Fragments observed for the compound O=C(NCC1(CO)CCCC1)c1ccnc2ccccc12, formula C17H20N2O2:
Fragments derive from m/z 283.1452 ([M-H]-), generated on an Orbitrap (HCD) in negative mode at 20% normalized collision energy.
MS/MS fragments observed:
97.0654 <10>(C6H9O-) 128.0502 <3>(C9H6N-) 154.0868 <15>(C8H12NO2-) 283.1446 <100>(C17H19N2O2-)
